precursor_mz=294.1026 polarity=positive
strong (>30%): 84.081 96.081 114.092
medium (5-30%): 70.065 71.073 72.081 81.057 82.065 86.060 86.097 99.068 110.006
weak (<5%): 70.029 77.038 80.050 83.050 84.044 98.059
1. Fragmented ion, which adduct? [M+H]+
2. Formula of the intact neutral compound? C12H15N5O2S
3. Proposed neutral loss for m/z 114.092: C6H4N4OS
4. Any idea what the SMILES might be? CC1CN(C(=O)Cn2nnc(-c3cccs3)n2)CCO1
5. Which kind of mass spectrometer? Bruker timsTOF Pro 2
6. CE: 60 eV
7. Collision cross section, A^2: 170.5
